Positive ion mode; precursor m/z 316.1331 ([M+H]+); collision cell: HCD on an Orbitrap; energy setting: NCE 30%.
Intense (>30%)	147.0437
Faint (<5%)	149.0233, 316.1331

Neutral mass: 315.1259
Determine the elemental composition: C21H17NO2
Formula, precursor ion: C21H18NO2+
Which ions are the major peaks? 147.0437 C9H7O2+
Key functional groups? amide, ketone, benzene ring
Canonical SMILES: CC(=O)c1ccc(C(=O)Nc2ccccc2-c2ccccc2)cc1
